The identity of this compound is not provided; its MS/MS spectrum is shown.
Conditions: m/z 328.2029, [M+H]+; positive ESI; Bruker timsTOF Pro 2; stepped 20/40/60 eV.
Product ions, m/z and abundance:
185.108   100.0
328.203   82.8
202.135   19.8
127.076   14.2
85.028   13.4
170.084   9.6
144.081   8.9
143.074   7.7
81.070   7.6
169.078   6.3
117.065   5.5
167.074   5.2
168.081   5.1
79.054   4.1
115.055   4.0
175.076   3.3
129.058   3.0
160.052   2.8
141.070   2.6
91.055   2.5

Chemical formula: C19H25N3O2. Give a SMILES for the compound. Cc1cc(C)n(-c2ccccc2CNC(=O)CCC2CCCO2)n1.
